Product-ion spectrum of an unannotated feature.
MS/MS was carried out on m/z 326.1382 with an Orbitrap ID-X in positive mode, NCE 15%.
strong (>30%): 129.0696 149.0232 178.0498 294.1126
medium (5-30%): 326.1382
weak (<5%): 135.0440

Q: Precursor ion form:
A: [M+H]+
Q: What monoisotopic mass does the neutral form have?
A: 325.1314
Q: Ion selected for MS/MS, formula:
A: C19H20NO4+
Q: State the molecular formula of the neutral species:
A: C19H19NO4
Q: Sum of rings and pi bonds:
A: 11
Q: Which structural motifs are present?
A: amide, methoxy, benzene ring
Q: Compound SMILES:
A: C(=O)(NCC1(OC)Cc2ccccc2C1)c1ccc2c(c1)OCO2
